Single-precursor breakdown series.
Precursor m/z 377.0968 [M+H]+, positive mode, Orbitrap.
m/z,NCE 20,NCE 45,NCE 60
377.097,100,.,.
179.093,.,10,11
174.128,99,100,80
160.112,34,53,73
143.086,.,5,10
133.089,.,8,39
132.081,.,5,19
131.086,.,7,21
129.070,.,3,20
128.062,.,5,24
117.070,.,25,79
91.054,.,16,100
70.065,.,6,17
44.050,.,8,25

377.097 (C17H22BrN4O+) rules the low-energy spectrum, and 91.054 (C7H7+) rules the high-energy one.
- Which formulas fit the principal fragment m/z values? 179.093 C8H11N4O+; 174.128 C12H16N+; 160.112 C11H14N+; 133.089 C9H11N+; 132.081 C9H10N+; 131.086 C10H11+; 129.070 C10H9+; 128.062 C10H8+
- Identify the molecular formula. C17H21BrN4O
- Predicted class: Phenylpiperidines
- Write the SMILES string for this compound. CN1CC(Nc2cnn(C)c(=O)c2Br)CC(c2ccccc2)C1
